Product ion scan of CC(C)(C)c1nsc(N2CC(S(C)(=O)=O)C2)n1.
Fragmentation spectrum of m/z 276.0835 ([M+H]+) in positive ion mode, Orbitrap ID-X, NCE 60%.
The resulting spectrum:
    m/z (Th)       Height
     57.0696          100
     58.9947           62
     59.9900           12
     67.0413           43
     69.0444           12
     81.0444           37
     84.0805           13
     86.0056           91
    113.0166           20
    116.0527           15
    169.0795           22
    170.0743           11
